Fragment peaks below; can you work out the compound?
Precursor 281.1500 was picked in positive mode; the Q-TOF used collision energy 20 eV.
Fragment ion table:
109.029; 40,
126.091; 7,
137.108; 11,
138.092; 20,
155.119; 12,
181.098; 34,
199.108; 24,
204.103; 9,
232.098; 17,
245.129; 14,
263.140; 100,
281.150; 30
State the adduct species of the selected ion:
[M+H]+
Predicted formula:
C14H20N2O4
What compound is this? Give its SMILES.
CNC(=O)CC1(O)CCCN(C(=O)c2ccc(C)o2)C1
